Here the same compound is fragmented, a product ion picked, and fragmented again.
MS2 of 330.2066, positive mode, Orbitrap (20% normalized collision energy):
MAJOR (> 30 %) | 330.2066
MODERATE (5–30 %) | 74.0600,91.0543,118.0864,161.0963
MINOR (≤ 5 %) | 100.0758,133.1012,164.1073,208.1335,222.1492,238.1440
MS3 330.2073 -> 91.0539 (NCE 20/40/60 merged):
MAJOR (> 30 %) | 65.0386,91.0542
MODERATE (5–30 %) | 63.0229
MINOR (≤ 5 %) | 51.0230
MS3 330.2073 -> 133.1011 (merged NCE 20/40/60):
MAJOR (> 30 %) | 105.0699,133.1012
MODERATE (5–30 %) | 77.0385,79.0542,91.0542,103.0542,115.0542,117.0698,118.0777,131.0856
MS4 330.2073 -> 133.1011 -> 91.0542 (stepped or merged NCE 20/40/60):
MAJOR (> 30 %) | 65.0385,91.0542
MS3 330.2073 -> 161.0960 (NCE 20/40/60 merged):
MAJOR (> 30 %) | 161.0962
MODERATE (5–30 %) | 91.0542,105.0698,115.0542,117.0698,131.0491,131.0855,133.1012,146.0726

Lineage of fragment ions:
C20H28NO3+ -(C13H21NO3)-> C7H7+
C20H28NO3+ -(C10H15NO3)-> C10H13+ -(C3H6)-> C7H7+
C20H28NO3+ -(C9H15NO2)-> C11H13O+
Name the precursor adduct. [M+H]+
Molecular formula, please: C20H27NO3
Inferred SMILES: C(O)(COc1ccc(C)cc1C)CN(CCO)Cc1ccccc1
